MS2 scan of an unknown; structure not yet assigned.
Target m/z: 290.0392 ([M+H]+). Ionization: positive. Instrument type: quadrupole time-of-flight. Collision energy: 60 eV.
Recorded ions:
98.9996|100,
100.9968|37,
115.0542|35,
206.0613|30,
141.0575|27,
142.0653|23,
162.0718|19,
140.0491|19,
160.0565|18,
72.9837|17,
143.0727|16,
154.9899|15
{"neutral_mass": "289.0317", "precursor_ion": "C12H11ClF2NO3+", "fragments": "206.0613 C11H9FNO2+, 154.9899 C7H4ClO2+", "formula": "C12H10ClF2NO3", "smiles": "c1(Cl)ccc(NC(=O)C2(C)CC2(F)F)cc1C(=O)O"}
